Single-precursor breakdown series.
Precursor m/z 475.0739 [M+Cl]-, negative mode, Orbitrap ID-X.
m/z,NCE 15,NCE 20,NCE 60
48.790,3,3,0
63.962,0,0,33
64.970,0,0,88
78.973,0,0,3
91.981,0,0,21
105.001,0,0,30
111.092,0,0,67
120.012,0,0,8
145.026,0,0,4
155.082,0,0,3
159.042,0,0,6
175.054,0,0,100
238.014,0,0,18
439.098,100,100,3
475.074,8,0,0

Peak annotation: 439.098 C17H22F3N2O4S2-, 111.092 C6H11N2-, 105.001 C3H5O2S-, 91.981 CH2NO2S-, 64.970 HO2S-, 63.962 O2S-. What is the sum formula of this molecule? C17H23F3N2O4S2. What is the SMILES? O=S(=O)(Cc1ccc(C(F)(F)F)cc1)NCC1CCN(S(=O)(=O)C2CC2)CC1.
